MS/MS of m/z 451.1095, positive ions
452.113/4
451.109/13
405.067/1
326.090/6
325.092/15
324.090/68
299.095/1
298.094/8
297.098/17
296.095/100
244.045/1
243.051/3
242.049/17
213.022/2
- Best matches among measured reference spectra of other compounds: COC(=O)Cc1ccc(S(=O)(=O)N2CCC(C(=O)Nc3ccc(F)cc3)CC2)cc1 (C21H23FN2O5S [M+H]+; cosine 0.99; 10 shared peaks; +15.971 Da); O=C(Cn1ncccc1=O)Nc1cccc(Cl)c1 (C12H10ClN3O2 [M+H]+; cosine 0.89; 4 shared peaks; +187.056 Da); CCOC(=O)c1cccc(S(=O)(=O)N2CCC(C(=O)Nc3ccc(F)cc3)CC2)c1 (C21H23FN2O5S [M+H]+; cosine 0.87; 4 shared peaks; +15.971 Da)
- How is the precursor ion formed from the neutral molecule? [M+H]+
- Give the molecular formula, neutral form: C21H23ClN2O5S
- MS2 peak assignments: 324.090 C15H18NO5S+; 296.095 C14H18NO4S+; 242.049 C10H12NO4S+
- Enter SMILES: CCOC(=O)c1ccc(S(=O)(=O)N2CCC(C(=O)Nc3ccc(Cl)cc3)CC2)cc1
- Instrument: Bruker timsTOF Pro 2
- Collision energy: 20 eV
- CCS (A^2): 208.6
